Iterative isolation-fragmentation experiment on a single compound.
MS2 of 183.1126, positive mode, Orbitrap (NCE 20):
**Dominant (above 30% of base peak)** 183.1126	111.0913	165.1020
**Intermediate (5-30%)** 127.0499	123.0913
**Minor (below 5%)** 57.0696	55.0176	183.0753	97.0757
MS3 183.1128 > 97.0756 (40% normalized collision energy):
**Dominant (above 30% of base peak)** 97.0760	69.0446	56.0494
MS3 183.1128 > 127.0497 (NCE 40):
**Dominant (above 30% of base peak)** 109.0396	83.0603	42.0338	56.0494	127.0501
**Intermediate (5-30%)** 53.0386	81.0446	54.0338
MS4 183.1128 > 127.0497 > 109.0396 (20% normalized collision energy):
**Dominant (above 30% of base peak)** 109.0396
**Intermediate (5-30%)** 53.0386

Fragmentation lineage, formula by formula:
C9H15N2O2+ -(C4H6O2)-> C5H9N2+
C9H15N2O2+ -(C4H8)-> C5H7N2O2+ -(H2O)-> C5H5N2O+
Question: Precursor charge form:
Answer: [M+H]+
Question: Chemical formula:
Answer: C9H14N2O2
Question: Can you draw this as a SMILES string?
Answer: Cc1nn(CCC(=O)O)c(C)c1C
